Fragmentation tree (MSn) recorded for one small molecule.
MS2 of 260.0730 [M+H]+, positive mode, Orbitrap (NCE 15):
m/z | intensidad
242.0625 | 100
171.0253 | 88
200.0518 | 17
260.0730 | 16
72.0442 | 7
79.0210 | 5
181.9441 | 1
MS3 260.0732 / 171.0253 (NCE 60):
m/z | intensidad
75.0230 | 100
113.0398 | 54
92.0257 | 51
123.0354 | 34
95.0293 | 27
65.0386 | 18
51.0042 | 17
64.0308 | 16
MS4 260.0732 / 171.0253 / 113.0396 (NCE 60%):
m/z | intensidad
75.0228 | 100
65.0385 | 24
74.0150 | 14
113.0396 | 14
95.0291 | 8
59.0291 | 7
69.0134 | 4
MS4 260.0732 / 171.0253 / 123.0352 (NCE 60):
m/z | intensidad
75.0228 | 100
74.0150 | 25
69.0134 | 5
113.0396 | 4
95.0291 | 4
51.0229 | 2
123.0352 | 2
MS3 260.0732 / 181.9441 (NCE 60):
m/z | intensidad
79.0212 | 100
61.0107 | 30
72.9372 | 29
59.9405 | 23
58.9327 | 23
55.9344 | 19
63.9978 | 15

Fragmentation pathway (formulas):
C11H12F2NO4+, minus C3H7NO2 gives C8H5F2O2+
{"formula": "C11H11F2NO4", "smiles": "O=C(O)CCNC(=O)c1cccc(OC(F)F)c1"}
